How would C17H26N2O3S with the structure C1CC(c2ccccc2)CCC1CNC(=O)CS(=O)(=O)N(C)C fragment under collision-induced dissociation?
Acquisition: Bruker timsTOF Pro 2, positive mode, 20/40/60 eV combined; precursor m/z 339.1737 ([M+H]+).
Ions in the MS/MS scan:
81.0700,5 C6H9+
91.0545,100 C7H7+
95.0858,17 C7H11+
105.0702,20 C8H9+
108.0114,6 C2H6NO2S+
117.0702,12 C9H9+
129.0702,9 C10H9+
131.0858,6 C10H11+
150.0225,10 C4H8NO3S+
167.0491,12
171.1170,5 C13H15+
173.1332,7 C13H17+
190.1593,4 C13H20N+
202.1592,5 C14H20N+
230.1545,10 C15H20NO+
294.1164,24 C15H20NO3S+
339.1743,55 C17H27N2O3S+
Ion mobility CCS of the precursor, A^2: 191.0
